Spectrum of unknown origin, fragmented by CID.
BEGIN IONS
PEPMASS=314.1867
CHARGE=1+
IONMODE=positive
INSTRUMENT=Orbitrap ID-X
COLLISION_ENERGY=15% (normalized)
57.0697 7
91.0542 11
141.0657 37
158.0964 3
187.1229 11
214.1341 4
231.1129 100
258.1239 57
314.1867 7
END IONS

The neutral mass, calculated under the [M+H]+ assumption, is 314.1867 - 1.0073 = 313.1794 Da.
For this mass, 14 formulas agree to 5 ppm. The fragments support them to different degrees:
C9H25FN7O2P +0.9 ppm, 79%
C11H23N9S -0.9 ppm, 77%
C18H23N3O2 +1.3 ppm, 100%
C8H21F2N9O2 +2.5 ppm, 79%
C15H27ClF3N +3.2 ppm, 71%
With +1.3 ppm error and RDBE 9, C18H23N3O2 fits the fragments better than the alternatives.
Identify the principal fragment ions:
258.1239 C14H16N3O2+, loss of butene (C4H8)
231.1129 C13H15N2O2+, loss of C5H9N
214.1341 C13H16N3+, loss of a Boc group, as isobutene + CO2 (C5H8O2)
187.1229 C12H15N2+, loss of C6H9NO2
158.0964 C11H12N+, loss of C7H12N2O2
91.0542 C7H7+, loss of C11H17N3O2; benzyl/tropylium
57.0697 C4H9+, loss of C14H15N3O2; butyl cation
Substructure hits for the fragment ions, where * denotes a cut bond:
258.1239 *OC(=O)N1CC2CC1C(C#N)N2Cc1ccccc1
231.1129 *OC(=O)N1CC2CC1C(*)N2Cc1ccccc1
214.1341 *N1CC2CC1C(C#N)N2Cc1ccccc1
187.1229 *C1C2CC(CN2*)N1Cc1ccccc1
Formula C18H23N3O2 - structure CC(C)(C)OC(=O)N1CC2CC1C(C#N)N2Cc1ccccc1.
